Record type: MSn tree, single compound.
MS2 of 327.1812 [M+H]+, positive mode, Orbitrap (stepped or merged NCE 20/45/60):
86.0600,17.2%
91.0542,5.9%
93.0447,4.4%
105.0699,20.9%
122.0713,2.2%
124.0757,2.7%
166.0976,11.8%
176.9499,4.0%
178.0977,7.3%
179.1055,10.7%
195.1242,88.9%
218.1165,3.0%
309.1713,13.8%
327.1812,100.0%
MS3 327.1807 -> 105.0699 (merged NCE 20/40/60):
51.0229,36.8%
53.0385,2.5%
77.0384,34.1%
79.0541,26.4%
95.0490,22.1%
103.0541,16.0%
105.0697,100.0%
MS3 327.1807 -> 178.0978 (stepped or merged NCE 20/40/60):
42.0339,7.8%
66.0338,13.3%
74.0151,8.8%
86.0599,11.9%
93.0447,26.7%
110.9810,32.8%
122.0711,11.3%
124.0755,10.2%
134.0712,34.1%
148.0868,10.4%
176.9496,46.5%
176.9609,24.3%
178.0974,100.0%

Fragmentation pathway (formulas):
C18H23N4O2+ -(C10H14N4O2)-> C8H9+
C18H23N4O2+ -(C9H11NO)-> C9H12N3O+
Formula	C18H22N4O2
Smiles	O=C(CCc1ccccc1)NCc1nccc(N2CCOCC2)n1
